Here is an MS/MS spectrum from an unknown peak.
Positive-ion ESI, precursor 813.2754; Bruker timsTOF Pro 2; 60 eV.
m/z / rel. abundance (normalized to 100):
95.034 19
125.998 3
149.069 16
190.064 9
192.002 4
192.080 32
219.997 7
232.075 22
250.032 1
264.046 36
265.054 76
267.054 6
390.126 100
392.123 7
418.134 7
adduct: [2M+Na]+
neutral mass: 395.1427
precursor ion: C34H44F2N10NaO6S2+
fragments: 264.046 C11H12FNNaO2S+; 192.080 C9H12FNNaO+
formula: C17H22FN5O3S
rdbe: 9
groups: amide, methoxy, thioether, benzene ring, aryl fluoride
smiles: COc1ccc(CN(C)C(=O)CSc2nnnn2CC2CCCO2)cc1F
